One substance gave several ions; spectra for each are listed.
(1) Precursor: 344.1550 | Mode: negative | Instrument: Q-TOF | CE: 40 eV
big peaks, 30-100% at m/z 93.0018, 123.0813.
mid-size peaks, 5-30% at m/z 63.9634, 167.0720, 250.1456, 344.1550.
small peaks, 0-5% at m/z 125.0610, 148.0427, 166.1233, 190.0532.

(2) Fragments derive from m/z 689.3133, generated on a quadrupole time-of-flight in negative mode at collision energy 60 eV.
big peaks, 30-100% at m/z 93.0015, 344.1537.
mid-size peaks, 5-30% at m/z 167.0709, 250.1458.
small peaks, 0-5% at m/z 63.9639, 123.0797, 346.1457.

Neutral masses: 345.1623 from 344.1550 as [M-H]-; 345.1603 from 689.3133 as [2M-H]-.
{"formula": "C16H27NO5S", "fragments": "from the [M-H]- precursor, 250.1456 C14H20NO3-; 167.0720 C9H11O3-; 123.0813 C8H11O-; 93.0018 C2H5O2S-; 63.9634 O2S-", "smiles": "CCS(=O)(=O)C1CCN(C(=O)CC2(CC(=O)O)CCCC2)CC1", "name": "2-(1-{2-[4-(ethanesulfonyl)piperidin-1-yl]-2-oxoethyl}cyclopentyl)acetic acid"}
